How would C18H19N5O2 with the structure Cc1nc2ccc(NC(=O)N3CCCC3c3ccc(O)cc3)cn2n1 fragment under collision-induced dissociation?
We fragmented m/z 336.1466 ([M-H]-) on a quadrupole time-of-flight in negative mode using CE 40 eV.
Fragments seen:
[93.0308 = 4 / 93.0343 = 15 [C6H5O-] / 122.0351 = 2 / 132.0573 = 23 [C7H6N3-] / 147.0676 = 29 [C7H7N4-] / 162.0921 = 63 [C10H12NO-] / 173.0459 = 100 [C8H5N4O-] / 174.0447 = 2 / 242.1029 = 3 [C12H12N5O-]]
